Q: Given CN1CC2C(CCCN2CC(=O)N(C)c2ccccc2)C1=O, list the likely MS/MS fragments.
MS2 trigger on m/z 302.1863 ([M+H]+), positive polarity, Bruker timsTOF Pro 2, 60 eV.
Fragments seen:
MZ | 110.0968 | 138.0919 | 110.0602 | 167.1180 | 96.0446 | 94.0655 | 108.0812 | 81.0702 | 96.0812 | 82.0652 | 79.0545 | 95.0731
INTENSITY | 1000 | 317 | 259 | 256 | 234 | 230 | 222 | 211 | 207 | 206 | 165 | 160
CCS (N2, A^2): 173.5
